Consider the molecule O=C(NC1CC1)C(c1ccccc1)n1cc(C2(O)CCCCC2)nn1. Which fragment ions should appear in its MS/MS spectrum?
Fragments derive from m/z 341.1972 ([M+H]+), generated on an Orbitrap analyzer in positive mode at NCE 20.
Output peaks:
91.0542  3 C7H7+
103.0542  29 C8H7+
129.0699  40
131.0492  8 C9H7O+
131.0856  3
146.0965  100 C10H12N+
174.0916  12 C11H12NO+
195.1171  11
210.1282  8
212.1437  82
